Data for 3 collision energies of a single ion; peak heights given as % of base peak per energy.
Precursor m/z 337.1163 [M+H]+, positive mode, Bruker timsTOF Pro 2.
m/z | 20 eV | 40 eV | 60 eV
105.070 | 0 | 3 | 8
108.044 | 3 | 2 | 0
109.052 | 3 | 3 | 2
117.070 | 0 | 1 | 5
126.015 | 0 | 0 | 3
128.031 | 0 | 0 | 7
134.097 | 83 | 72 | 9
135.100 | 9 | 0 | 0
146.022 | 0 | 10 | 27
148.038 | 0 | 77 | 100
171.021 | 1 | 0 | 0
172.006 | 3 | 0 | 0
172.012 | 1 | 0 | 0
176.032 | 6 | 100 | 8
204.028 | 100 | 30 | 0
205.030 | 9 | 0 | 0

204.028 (C8H5F3NO2+) dominates at low energy and 148.038 (C6H5F3N+) at high energy.
MS2 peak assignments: 204.028 C8H5F3NO2+; 176.032 C7H5F3NO+; 148.038 C6H5F3N+; 146.022 C6H3F3N+. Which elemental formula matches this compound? C17H15F3N2O2. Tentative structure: O=c1ccc(C(F)(F)F)cn1CC(=O)N1CCc2ccccc2C1.
